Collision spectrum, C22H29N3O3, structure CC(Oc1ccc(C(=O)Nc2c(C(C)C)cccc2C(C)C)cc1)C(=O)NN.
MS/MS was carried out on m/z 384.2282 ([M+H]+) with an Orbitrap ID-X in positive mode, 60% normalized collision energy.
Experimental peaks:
121.0280:999[C7H5O2+] 214.0863:250 69.0443:195[C3H5N2+] 87.0548:169[C3H7N2O+] 135.0549:118[C7H7N2O+] 94.0647:104[C6H8N+] 121.0644:49[C8H9O+] 212.1070:36 207.0765:34[C10H11N2O3+] 120.0438:28[C7H6NO+] 240.1017:27 55.0175:24[C3H3O+] 147.0437:22[C9H7O2+] 43.0289:21[CH3N2+]
